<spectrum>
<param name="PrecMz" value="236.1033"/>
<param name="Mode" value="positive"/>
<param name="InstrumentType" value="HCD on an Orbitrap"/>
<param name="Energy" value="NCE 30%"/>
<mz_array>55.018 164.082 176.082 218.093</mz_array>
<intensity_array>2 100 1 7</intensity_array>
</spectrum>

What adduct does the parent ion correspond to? [M+H]+
Provide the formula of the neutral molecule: C11H13N3O3
Precursor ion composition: C11H14N3O3+
Top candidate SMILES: Cc1cc(=O)n(CCC(=O)O)c2nn(C)cc12
